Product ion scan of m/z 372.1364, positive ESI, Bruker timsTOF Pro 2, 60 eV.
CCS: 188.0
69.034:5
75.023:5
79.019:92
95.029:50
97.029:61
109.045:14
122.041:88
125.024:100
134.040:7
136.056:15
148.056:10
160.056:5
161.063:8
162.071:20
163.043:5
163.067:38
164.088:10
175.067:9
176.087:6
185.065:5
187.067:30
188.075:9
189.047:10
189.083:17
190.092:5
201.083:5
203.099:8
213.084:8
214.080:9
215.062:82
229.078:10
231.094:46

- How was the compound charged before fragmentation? [M+H]+
- Exact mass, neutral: 371.1281
- Which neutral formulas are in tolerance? C19H18FN3O4 (+2.7 ppm), C14H24F3N3OS2 (-5.8 ppm), C20H19F2N3S (+6.3 ppm), C12H15F2N9O3 (+6.8 ppm), C14H27ClNO6P (+7.2 ppm); 95 CHNOPSFCl formulas within 10 ppm
- Proposed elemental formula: C19H18FN3O4
- Translate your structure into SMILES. c1(CNC(=O)c2cnn(-c3ccc(F)cc3)c2C(C)C)ccc(C(=O)O)o1
